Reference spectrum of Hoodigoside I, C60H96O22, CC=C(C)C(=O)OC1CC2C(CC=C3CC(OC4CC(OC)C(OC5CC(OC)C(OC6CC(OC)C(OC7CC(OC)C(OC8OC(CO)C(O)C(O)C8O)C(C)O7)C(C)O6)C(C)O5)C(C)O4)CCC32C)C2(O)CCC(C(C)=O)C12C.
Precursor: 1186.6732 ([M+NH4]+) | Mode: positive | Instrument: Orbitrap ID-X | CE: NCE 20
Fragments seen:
95.0489	46
97.0645	100
113.0595	82
145.0858	72
161.0804	8
162.1128	7
181.0860	7
207.1013	8
225.1124	56
239.1277	8
275.1131	20
295.2059	29
313.2168	32
